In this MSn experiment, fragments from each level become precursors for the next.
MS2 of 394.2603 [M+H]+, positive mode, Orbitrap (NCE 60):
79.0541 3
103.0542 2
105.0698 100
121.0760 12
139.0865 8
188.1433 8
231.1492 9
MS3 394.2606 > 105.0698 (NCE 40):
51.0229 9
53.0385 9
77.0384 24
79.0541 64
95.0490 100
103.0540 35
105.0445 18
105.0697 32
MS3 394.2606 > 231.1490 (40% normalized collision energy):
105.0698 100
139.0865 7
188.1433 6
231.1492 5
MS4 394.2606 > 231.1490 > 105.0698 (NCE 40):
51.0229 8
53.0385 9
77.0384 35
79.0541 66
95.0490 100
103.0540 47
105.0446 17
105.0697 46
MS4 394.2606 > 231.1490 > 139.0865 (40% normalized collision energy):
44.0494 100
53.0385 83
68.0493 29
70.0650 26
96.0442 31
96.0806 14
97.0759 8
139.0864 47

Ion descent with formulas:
C23H32N5O+ -(C15H23N5O)-> C8H9+
C23H32N5O+ -(C9H13N3)-> C14H19N2O+ -(C6H10N2O)-> C8H9+
C23H32N5O+ -(C9H13N3)-> C14H19N2O+ -(C7H8)-> C7H11N2O+
Composition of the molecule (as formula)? C23H31N5O
Predicted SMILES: O=C(NC1CCN(CCc2ccccc2)CC1)N1CCN(c2ccccn2)CC1
